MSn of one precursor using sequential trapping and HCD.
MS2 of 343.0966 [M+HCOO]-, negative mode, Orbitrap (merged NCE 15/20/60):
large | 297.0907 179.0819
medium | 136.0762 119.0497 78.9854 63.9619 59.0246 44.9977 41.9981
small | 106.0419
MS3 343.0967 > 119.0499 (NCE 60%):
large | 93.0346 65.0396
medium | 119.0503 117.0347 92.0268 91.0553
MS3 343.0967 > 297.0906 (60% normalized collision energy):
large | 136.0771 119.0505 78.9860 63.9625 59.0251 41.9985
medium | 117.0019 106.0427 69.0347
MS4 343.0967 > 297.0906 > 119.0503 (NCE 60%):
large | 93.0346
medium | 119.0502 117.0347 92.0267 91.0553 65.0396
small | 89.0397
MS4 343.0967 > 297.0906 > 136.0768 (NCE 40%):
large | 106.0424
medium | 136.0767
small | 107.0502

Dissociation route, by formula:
C14H19N2O6S- -(C6H12N2O5S)-> C8H7O-
C14H19N2O6S- -(CH2O2)-> C13H17N2O4S- -(C5H10N2O3S)-> C8H7O-
C14H19N2O6S- -(CH2O2)-> C13H17N2O4S- -(C5H7NO3S)-> C8H10NO-
{"formula": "C13H18N2O4S", "smiles": "O=C(NCCc1ccc(O)cc1)NC1CCS(=O)(=O)C1"}
